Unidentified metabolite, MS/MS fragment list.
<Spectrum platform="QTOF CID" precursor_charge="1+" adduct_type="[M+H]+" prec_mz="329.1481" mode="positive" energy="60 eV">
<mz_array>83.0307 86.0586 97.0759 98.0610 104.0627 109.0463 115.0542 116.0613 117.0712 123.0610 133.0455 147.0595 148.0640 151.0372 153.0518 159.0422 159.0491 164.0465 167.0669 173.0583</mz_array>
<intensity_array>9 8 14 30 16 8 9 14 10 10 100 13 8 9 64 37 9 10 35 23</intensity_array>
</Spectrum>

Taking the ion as [M+H]+, the neutral mass is 329.1481 - 1.0073 = 328.1408 Da.
Of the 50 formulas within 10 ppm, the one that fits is C16H19F3N2O2 (+2.9 ppm, RDBE 7).
Major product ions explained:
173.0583 C9H8F3+, loss of C7H12N2O2
167.0669 C10H9F2+, loss of C6H11FN2O2
159.0422 C8H6F3+, loss of C8H14N2O2
147.0595 C10H8F+, loss of C6H12F2N2O2
116.0613 C9H8+, loss of C7H12F3N2O2
98.0610 C5H8NO+, loss of C11H12F3NO
97.0759 C5H9N2+, loss of C11H11F3O2
The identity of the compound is CC(CC(=O)N1CCNC(=O)CC1)c1ccc(C(F)(F)F)cc1, formula C16H19F3N2O2.
